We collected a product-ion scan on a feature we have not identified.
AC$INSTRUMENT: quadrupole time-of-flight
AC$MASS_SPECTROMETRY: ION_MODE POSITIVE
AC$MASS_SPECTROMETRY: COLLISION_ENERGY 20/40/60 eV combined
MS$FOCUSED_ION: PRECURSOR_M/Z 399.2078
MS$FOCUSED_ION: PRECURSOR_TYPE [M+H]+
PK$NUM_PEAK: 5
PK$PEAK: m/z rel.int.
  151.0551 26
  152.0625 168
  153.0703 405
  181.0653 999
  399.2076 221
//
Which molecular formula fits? C26H26N2O2. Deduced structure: O=C(NCc1ccccc1)C1CCN(C(=O)c2ccccc2-c2ccccc2)CC1. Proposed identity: N-benzyl-1-{[1,1'-biphenyl]-2-carbonyl}piperidine-4-carboxamide.
